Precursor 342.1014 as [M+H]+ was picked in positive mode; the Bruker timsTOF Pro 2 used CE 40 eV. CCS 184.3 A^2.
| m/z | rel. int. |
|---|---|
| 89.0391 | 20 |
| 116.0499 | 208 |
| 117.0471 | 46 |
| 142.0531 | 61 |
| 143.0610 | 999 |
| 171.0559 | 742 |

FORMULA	C18H16ClN3O2
SMILES	COc1cc(Cl)c(C)cc1NC(=O)c1cccc(-n2cccn2)c1
